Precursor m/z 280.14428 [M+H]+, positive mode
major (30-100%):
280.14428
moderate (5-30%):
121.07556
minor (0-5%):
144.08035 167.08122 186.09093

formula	C17H17N3O
fragments	121.07556 C7H9N2+
smiles	Cn1cc(C(=O)C2CCc3nc[nH]c3C2)c2ccccc21
name	Ramosetron
instrument	Orbitrap ID-X
collision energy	NCE 20
